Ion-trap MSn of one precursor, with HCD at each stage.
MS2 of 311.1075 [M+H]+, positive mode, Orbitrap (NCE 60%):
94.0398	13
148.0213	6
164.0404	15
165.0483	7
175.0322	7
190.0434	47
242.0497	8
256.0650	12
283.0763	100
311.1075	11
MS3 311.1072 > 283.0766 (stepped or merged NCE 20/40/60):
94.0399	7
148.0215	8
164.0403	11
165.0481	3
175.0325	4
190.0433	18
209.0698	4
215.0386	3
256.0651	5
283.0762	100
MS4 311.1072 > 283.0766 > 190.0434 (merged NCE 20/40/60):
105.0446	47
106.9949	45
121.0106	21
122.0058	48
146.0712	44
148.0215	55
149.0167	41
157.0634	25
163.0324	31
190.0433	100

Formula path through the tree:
C15H15N6S+ -(C2H4)-> C13H11N6S+
Q: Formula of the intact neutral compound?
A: C15H14N6S
Q: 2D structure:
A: CCn1cnc2c(Nc3ccc4sc(C)nc4c3)ncnc21
Q: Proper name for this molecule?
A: 9-ethyl-N-(2-methyl-1,3-benzothiazol-5-yl)-9H-purin-6-amine
